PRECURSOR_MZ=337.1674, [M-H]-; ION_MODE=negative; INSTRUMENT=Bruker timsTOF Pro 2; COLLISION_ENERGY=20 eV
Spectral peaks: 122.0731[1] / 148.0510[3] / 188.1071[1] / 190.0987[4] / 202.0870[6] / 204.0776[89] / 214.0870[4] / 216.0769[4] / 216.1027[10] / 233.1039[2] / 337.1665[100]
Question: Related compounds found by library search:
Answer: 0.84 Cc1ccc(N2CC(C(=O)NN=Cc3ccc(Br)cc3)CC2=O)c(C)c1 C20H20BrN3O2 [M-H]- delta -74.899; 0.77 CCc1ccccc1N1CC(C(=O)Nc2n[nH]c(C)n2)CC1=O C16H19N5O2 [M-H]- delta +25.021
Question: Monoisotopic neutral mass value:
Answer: 338.1743
Question: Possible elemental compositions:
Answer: C19H22N4O2 (+1.2 ppm), C15H27FO7 (+1.8 ppm), C11H26N6O4S (+3.1 ppm), C16H28F2O3S (+5.8 ppm), C14H28FN2O4P (-7.1 ppm); 39 CHNOPSFCl formulas within 10 ppm
Question: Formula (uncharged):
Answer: C19H22N4O2
Question: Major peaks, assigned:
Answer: 216.1027 C13H14NO2-, 214.0870 C13H12NO2-, 204.0776 C10H10N3O2-, 202.0870 C12H12NO2-, 190.0987 C10H12N3O-
Question: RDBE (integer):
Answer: 11
Question: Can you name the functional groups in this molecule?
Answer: amide, lactam, benzene ring, pyrimidine
Question: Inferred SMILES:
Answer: C1(C(=O)NCc2ccnc(C)n2)CC(=O)N(C(C)c2ccccc2)C1
Question: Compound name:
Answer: N-[(2-methylpyrimidin-4-yl)methyl]-5-oxo-1-(1-phenylethyl)pyrrolidine-3-carboxamide
